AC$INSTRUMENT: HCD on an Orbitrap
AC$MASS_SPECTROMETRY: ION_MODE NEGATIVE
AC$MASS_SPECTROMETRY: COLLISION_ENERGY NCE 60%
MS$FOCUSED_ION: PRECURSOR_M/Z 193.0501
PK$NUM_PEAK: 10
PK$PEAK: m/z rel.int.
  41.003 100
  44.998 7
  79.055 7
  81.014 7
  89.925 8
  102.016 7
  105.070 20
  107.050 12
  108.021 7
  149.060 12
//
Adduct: [M-H]-
Formula: C10H10O4
Rdbe: 6
Smiles: O1CC(C(=O)O)Cc2ccc(O)cc21
Name: 7-hydroxychromane-3-carboxylic acid
